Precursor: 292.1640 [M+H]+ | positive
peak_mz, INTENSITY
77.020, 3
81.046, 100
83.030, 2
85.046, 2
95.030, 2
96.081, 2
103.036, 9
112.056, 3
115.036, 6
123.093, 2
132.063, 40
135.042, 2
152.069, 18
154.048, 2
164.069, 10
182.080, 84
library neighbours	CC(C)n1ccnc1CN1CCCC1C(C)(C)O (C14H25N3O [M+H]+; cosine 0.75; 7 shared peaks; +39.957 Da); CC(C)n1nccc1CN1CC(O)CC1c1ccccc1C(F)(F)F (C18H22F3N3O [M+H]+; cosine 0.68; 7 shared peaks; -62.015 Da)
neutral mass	291.1558
candidate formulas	C15H24ClF2N (+0.7 ppm), C13H20F3N3O (+3.0 ppm), C11H25N5S2 (+5.4 ppm); 15 CHNOPSFCl formulas within 10 ppm
formula	C13H20F3N3O
fragments	182.080 C7H11F3NO+; 164.069 C7H9F3N+; 152.069 C6H9F3N+; 132.063 C6H8F2N+; 103.036 C5H5F2+
groups	alcohol; tertiary amine; piperidine; imidazole; trifluoromethyl
smiles	CC(C)n1ccnc1CN1CCC(O)(C(F)(F)F)CC1
instrument	Bruker timsTOF Pro 2
collision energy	60 eV
ccs	165.2
